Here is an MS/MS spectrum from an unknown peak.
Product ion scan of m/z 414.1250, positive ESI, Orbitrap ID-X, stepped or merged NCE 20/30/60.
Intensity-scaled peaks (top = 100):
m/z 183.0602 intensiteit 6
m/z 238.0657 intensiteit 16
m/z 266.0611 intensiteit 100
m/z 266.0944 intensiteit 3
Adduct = [M+H]+
Formula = C24H16FN3O3
Smiles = O(C)c1ccccc1-c1noc(-c2cn(-c3cccc(F)c3)c(=O)c3ccccc23)n1
